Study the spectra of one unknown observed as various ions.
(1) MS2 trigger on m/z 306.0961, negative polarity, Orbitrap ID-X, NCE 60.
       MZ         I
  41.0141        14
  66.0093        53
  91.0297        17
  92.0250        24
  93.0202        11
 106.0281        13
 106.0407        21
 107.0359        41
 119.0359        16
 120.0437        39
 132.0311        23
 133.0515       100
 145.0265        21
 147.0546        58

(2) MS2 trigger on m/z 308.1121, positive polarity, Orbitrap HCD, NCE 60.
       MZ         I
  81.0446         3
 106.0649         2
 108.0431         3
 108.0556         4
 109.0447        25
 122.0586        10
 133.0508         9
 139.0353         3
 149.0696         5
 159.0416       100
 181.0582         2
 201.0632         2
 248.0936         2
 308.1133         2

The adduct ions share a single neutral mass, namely 307.1034 from 306.0961 as [M-H]-; 307.1048 from 308.1121 as [M+H]+.
formula	C14H12F3N5
fragments	from the [M+H]+ precursor, 159.0416 C8H6F3+, 149.0696 C6H7N5+, 139.0353 C8H5F2+, 133.0508 C6H5N4+, 109.0447 C7H6F+
smiles	Cc1cc(NCc2ccc(C(F)(F)F)cc2)n2ncnc2n1
